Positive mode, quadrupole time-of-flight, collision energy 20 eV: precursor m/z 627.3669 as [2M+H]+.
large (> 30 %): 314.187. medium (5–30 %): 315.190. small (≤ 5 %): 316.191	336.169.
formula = C18H23N3O2
